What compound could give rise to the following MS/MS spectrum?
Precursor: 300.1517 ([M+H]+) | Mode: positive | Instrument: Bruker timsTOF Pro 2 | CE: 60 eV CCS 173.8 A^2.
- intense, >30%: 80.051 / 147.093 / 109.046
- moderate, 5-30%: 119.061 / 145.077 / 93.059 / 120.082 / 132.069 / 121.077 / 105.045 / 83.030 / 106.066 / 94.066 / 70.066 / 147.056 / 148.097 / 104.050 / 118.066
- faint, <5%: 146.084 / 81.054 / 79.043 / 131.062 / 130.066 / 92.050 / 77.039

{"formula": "C17H18FN3O", "groups": "urea; benzene ring; pyridine; pyrrolidine; aryl fluoride", "smiles": "c1(C2CCCN2C(=O)NCc2ccccc2F)ccncc1"}
